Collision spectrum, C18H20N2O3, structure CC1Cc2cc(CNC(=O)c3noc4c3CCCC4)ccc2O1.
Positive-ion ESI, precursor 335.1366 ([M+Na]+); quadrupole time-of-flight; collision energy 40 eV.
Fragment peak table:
m/z=91.0549 RelativeIntensity=7 id=C7H7+; m/z=119.0508 RelativeIntensity=8 id=C8H7O+; m/z=147.0813 RelativeIntensity=100 id=C10H11O+
Collision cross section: 195.1
